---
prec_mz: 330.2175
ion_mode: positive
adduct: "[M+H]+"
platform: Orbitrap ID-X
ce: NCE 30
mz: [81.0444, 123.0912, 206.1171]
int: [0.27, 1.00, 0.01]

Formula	C19H27N3O2
Fragments	123.0912 C7H11N2+; 81.0444 C4H5N2+
Groups	methoxy; tertiary amine; benzene ring; pyrazole
Smiles	O(C)c1cc2c(cc1OC)CCN(Cc1cnn(C(C)C)c1)CC2
